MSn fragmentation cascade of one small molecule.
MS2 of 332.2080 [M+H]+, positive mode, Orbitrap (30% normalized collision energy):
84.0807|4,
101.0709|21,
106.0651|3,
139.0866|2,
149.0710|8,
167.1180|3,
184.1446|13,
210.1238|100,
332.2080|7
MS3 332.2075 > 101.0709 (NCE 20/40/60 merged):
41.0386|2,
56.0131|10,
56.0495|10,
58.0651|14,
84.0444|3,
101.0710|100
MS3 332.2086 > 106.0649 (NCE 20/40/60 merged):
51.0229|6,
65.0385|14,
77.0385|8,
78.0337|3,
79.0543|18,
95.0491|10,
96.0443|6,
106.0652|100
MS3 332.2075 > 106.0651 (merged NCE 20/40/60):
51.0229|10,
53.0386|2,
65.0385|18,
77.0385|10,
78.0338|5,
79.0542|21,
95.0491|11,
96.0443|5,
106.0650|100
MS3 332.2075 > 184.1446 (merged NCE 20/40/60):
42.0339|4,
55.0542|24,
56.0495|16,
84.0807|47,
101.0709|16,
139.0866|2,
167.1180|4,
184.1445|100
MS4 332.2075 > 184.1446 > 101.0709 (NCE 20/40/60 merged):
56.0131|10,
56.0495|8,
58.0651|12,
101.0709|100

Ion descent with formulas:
C17H26N5O2+ -(C13H17N3O)-> C4H9N2O+
C17H26N5O2+ -(C10H18N4O2)-> C7H8N+
C17H26N5O2+ -(C10H18N4O2)-> C7H8N+
C17H26N5O2+ -(C8H8N2O)-> C9H18N3O+ -(C5H9N)-> C4H9N2O+
FORMULA	C17H25N5O2
SMILES	Cc1ncccc1CNC(=O)N1CCC(N2CCCNC2=O)CC1
